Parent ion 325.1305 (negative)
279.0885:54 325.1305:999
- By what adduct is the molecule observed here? [M-H]-
- Empirical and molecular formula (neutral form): C17H18N4O3
- Peak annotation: 279.0885 C15H11N4O2-
- Double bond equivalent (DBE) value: 11
- Molecular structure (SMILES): CCOC(=O)CCc1c(C)nc2nc(-c3ccccc3)[nH]n2c1=O
- Which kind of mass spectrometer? Orbitrap ID-X
- CE: NCE 20%
